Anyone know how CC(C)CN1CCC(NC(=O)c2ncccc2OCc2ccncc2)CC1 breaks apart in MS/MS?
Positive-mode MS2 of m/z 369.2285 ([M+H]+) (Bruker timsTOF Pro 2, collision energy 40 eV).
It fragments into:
84.0811 16
92.0495 4
98.0970 5
138.1284 10
140.1441 100
183.1501 6
185.0717 8
187.0882 4
191.0823 10
212.0825 4
213.0665 5
234.1247 10
